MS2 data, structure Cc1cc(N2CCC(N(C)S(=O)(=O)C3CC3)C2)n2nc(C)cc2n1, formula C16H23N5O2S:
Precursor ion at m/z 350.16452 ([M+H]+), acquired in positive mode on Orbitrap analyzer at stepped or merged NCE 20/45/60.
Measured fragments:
big peaks (> 30 %): 175.09775 [C9H11N4+], 350.16407 [C16H24N5O2S+] | mid-size peaks (5–30 %): 82.06485 [C5H8N+], 176.10552 [C9H12N4+], 230.14018 [C12H16N5+] | small peaks (≤ 5 %): 83.07268 [C5H9N+], 147.07887 [C8H9N3+], 189.11331 [C10H13N4+]
